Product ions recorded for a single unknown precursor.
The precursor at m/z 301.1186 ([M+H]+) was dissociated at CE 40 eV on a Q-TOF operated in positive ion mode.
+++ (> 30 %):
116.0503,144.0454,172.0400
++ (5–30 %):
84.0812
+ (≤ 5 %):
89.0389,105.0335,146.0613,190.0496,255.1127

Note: [M+H]+ assumed; M = 301.1186 - 1.0073 = 300.1113 Da.
How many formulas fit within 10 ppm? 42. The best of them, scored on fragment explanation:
C16H16N2O4 +1.1 ppm, 100%
C9H16N8O2S -1.2 ppm, 99%
C9H13FN8O3 +6.2 ppm, 100%
C7H15F3N8S +6.9 ppm, 96%
C14H13FN6O -7.2 ppm, 99%
Candidate C16H16N2O4 preferred (+1.1 ppm, RDBE 10); candidates such as C9H13FN8O3 achieve the same coverage only with more heteroatom kinds.
Product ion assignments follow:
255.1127 C15H15N2O2+, loss of formic acid (or H2O + CO) (CH2O2)
172.0400 C10H6NO2+, loss of C6H11NO2
144.0454 C9H6NO+, loss of C7H11NO3
116.0503 C8H6N+, loss of C8H11NO4
84.0812 C5H10N+, loss of C11H7NO4; tetrahydropyridinium (piperidine type)
Fragment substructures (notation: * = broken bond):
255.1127 *C1CCCCN1C(=O)c1coc(-c2ccccc2)n1
172.0400 *C(=O)c1coc(-c2ccccc2)n1
144.0454 *c1coc(-c2ccccc2)n1
84.0812 *C1CCCCN1*
Annotated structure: 1-(2-phenyl-1,3-oxazole-4-carbonyl)piperidine-2-carboxylic acid (C16H16N2O4), c1ccc(-c2nc(C(=O)N3CCCCC3C(=O)O)co2)cc1
